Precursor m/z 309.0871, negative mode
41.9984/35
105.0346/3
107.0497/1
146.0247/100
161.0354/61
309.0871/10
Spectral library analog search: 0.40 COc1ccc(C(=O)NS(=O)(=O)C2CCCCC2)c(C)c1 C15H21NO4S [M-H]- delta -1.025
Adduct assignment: [M-H]-
What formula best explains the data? C17H14N2O4
Can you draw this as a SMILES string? Cc1ccccc1OCC(=O)NN1C(=O)c2ccccc2C1=O
Name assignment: N-(1,3-dioxo-1,3-dihydro-2H-isoindol-2-yl)-2-(2-methylphenoxy)acetamide
Instrument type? Orbitrap ID-X, MSn scans merged into one pseudo-MS2
Energy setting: stepped or merged NCE 20/30/40/60
